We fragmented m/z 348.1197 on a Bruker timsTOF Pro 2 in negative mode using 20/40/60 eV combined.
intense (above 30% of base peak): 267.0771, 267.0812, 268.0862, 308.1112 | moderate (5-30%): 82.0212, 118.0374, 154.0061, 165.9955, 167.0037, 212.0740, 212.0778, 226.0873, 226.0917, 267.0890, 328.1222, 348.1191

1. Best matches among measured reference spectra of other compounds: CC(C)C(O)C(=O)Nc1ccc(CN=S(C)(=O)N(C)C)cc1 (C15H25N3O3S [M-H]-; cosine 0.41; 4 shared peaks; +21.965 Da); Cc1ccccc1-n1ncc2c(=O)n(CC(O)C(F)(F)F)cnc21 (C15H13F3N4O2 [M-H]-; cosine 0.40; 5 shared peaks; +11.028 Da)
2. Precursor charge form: [M-H]-
3. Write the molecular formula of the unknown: C14H21F2N3O3S
4. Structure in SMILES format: CC(C)N(C)S(=O)(=O)c1ccc(CNC(=O)NCC(F)F)cc1
